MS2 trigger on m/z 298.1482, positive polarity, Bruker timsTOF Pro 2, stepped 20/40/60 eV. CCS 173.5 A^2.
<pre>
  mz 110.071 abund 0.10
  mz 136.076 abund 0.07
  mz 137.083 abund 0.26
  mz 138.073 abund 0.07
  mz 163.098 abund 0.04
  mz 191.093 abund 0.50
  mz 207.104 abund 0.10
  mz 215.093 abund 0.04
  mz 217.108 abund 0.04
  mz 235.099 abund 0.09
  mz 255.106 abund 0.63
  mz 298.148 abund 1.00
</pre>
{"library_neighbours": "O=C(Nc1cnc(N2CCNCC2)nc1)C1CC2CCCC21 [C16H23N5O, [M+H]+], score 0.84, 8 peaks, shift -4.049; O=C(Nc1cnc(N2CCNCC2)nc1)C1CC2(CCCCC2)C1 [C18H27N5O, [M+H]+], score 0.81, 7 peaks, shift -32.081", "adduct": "[M+H]+", "neutral_mass": "297.1401", "formula": "C13H17F2N5O", "fragments": "255.106 C11H13F2N4O+, 191.093 C9H11N4O+, 137.083 C6H9N4+", "smiles": "O=C(Nc1cnc(N2CCNCC2)nc1)C1CC(F)(F)C1"}
